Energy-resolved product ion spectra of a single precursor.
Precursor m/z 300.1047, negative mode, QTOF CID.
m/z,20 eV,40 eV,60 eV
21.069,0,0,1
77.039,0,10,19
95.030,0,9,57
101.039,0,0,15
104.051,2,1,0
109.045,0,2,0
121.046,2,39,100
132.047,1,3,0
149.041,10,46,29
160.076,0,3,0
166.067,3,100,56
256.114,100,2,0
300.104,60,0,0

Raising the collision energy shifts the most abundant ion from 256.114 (C16H15FNO-) to 121.046 (C8H6F-).
1. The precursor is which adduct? [M-H]-
2. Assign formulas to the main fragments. 256.114 C16H15FNO-; 166.067 C9H9FNO-; 149.041 C9H6FO-; 121.046 C8H6F-; 101.039 C8H5-; 95.030 C6H4F-; 77.039 C6H5-
3. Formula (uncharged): C17H16FNO3
4. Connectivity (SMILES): O=C(CCc1ccc(F)cc1)NCc1ccc(C(=O)O)cc1
5. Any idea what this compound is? 4-{[3-(4-fluorophenyl)propanamido]methyl}benzoic acid
